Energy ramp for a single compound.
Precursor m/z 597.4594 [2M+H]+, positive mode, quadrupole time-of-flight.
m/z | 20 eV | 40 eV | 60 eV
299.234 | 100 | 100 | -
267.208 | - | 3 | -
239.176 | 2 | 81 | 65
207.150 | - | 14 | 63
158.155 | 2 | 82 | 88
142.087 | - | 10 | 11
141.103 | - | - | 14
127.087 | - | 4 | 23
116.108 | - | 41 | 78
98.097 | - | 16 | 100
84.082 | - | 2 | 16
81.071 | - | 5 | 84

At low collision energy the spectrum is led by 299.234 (C16H31N2O3+); at high energy, 98.097 (C6H12N+) takes over.
1. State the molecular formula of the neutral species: C16H30N2O3
2. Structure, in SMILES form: COC1CCC(NC(=O)NC2CCC(OC(C)C)CC2)C1
